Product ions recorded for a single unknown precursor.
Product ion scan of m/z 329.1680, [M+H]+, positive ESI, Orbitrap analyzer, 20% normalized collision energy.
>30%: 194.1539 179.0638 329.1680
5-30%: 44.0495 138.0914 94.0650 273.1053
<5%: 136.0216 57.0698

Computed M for [M+H]+: 329.1680 - 1.0073 = 328.1607
Note: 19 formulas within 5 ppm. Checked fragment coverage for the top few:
C9H22F2N8OS +0.6 ppm, 62%
C19H24N2OS -0.6 ppm, 100%
C16H22F2N2O3 +2.7 ppm, 59%
C16H25FN2O2S -4.1 ppm, 97%
Result: C19H24N2OS (-0.6 ppm, RDBE 9). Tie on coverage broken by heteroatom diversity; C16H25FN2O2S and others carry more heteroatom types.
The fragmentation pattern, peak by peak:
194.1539 C12H20NO+, loss of C7H5NS
179.0638 C9H11N2S+, loss of C10H14O
138.0914 C8H12NO+, loss of C11H13NS
94.0650 C6H8N+, loss of C13H17NOS
44.0495 C2H6N+, loss of C17H19NOS
Substructures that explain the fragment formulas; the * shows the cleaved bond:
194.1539 *NCCOc1ccc(C(C)(C)C)cc1
179.0638 *CCNC(=S)Nc1ccccc1
138.0914 *NCCOc1ccc(*)cc1
94.0650 *Nc1ccccc1
Conclusion: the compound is CC(C)(C)c1ccc(OCCNC(=S)Nc2ccccc2)cc1, formula C19H24N2OS.
